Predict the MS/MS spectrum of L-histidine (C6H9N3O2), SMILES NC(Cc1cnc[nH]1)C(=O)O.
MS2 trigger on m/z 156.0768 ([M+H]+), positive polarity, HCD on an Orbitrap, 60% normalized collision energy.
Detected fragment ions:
high [>30%]:
56.0492, 82.0521, 83.0599, 93.0443
mid [5-30%]:
54.0335, 68.0491, 81.0443, 95.0599, 110.0708
low [<5%]:
41.0384, 55.0413, 66.0334, 69.0443
